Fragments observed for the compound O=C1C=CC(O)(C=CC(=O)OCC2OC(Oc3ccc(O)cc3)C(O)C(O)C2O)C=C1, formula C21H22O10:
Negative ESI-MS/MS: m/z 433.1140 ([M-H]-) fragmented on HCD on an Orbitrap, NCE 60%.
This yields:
44.9978 Th, 2
68.9979 Th, 3
85.0292 Th, 2
108.0215 Th, 18
109.0293 Th, 100
117.0345 Th, 4
161.0244 Th, 9
